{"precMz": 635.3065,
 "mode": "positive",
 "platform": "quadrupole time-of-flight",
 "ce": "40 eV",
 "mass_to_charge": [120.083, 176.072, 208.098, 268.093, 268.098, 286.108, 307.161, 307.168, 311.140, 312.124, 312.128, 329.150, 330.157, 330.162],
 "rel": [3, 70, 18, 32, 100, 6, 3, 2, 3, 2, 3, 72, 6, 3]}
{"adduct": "[2M+Na]+", "formula": "C16H22N2O4", "fragments": "208.098 C11H14NO3+, 176.072 C10H10NO2+", "name": "(2S)-2-[(5-acetamido-2-methylphenyl)formamido]hexanoic acid", "smiles": "CCCCC(NC(=O)c1cc(NC(C)=O)ccc1C)C(=O)O"}
